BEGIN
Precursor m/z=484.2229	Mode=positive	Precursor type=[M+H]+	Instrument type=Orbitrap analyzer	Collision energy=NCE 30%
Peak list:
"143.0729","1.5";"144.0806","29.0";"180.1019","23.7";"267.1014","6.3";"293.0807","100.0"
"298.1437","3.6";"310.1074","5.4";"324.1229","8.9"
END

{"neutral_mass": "483.2158", "formula": "C29H29N3O4", "fragments": "324.1229 C19H18NO4+; 293.0807 C18H13O4+; 267.1014 C17H15O3+; 180.1019 C10H14NO2+; 144.0806 C10H10N+", "class": "Organoheterocyclic compounds > Isoquinolines and derivatives > Isoquinolones and derivatives", "smiles": "c1ccc2[nH]cc(CCNC(=O)C3c4ccccc4C(=O)N(C)C3c3ccc(OC)c(OC)c3)c2c1"}
